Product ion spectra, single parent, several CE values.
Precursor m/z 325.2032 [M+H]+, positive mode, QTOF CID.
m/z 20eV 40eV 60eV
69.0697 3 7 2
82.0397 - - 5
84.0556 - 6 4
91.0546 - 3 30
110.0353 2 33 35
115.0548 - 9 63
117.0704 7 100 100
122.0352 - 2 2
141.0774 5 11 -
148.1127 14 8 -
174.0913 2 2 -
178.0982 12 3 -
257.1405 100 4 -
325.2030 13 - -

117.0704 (C9H9+) becomes the base peak at high energy, while 257.1405 (C14H17N4O+) holds that role at low energy.
{"fragments": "257.1405 C14H17N4O+, 178.0982 C9H12N3O+, 148.1127 C10H14N+, 141.0774 C5H9N4O+, 117.0704 C9H9+, 115.0548 C9H7+, 110.0353 C4H4N3O+, 91.0546 C7H7+", "formula": "C19H24N4O", "smiles": "CC(C1CC1)n1cc(NC(=O)N(C)C2Cc3ccccc3C2)cn1"}
